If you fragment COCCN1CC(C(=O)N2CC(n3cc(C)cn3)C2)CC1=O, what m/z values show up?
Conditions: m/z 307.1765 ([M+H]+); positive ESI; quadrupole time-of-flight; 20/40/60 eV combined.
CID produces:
        mz  intensity
=====================
   82.0657         18
   83.0627          5
   88.0764         25
   94.0657          5
   95.0610          5
  110.0605         59
  121.0765         18
  138.0554         10
  138.1032          8
  139.0871          3
  220.1084         33
  232.1089          2
  275.1512        100
  307.1772         39
Ion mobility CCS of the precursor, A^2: 173.5
